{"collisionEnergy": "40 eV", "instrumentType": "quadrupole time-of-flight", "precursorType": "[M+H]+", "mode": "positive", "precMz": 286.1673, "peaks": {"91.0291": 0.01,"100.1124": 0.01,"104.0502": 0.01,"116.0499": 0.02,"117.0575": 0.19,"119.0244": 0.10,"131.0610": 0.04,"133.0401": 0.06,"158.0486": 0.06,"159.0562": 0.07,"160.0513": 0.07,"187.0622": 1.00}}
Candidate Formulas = C7H21ClFN9 (+2.7 ppm), C15H19N5O (+3.7 ppm), C15H27NS2 (+5.4 ppm), C14H23NO5 (+8.4 ppm); 14 CHNOPSFCl formulas within 10 ppm
Formula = C15H19N5O
Fragments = 187.0622 C9H7N4O+, 160.0513 C8H6N3O+, 159.0562 C9H7N2O+, 133.0401 C7H5N2O+, 119.0244 C6H3N2O+
Groups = urea, pyridine, piperidine, pyrazole
Smiles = n1cc(NC(=O)N2CCC(C)CC2)ccc1-n1cccn1
